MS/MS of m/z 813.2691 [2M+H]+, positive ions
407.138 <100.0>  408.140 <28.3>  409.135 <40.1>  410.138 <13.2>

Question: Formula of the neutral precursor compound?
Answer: C20H23ClN2O5
Question: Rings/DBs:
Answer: 10
Question: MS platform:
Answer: Bruker timsTOF Pro 2
Question: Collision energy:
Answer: 20 eV
Question: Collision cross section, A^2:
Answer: 264.5
